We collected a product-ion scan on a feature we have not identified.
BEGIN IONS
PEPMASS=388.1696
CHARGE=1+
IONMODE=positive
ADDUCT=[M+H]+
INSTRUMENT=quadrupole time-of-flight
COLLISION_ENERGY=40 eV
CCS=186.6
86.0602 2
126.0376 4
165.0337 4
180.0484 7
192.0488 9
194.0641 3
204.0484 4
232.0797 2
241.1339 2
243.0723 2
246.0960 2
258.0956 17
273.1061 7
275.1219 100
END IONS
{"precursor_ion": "C20H26N3O3S+", "formula": "C20H25N3O3S", "rdbe": "10", "groups": "amide; methoxy; benzene ring; piperidine; thiazole", "smiles": "C(=O)(C(C)NC(C)=O)N1CCC(c2nc(-c3ccccc3OC)cs2)CC1"}
